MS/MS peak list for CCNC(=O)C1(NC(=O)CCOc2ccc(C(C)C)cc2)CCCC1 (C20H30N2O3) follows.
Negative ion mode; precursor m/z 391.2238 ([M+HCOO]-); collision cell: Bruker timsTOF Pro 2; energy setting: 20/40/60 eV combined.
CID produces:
120.0586 3 C8H8O-
135.0818 81 C9H11O-
163.0878 2 C9H11N2O-
191.1187 2 C11H15N2O-
209.1292 100 C11H17N2O2-
345.2177 16 C20H29N2O3-
CCS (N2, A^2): 202.5
